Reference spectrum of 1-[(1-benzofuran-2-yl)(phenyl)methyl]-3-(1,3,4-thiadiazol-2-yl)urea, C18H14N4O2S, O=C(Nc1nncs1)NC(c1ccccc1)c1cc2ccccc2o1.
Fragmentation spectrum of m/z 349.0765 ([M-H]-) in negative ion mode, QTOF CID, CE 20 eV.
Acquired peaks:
{"mz": 99.9977, "i": 12} [C2H2N3S-]  {"mz": 222.0926, "i": 100} [C15H12NO-]  {"mz": 243.0346, "i": 7} [C11H7N4OS-]  {"mz": 349.0777, "i": 9} [C18H13N4O2S-].
